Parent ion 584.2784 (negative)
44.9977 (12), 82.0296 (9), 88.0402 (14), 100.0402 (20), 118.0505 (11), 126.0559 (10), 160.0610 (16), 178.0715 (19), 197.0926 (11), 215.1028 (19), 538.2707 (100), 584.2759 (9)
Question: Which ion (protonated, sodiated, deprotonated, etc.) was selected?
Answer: [M+HCOO]-
Question: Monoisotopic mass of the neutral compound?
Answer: 539.2803
Question: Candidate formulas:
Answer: C21H41N5O11 (-0.1 ppm), C20H39F2N9O4S (-2.2 ppm), C22H43ClFN7O3S (-3.5 ppm); 116 CHNOPSFCl formulas within 5 ppm
Question: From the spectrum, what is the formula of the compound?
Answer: C21H41N5O11
Question: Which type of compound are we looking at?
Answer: Organic oxygen compounds > Organooxygen compounds > Carbohydrates and carbohydrate conjugates
Question: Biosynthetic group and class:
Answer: Carbohydrates; Polyols; Amino cyclitols
Question: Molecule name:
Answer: apramycin
Question: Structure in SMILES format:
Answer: CNC1C(OC2OC(CO)C(N)C(O)C2O)OC2CC(N)C(OC3C(N)CC(N)C(O)C3O)OC2C1O
Question: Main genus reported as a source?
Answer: Streptomyces
Question: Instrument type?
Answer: Orbitrap ID-X, MSn scans merged into one pseudo-MS2
Question: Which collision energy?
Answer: merged NCE 20/30/40/60
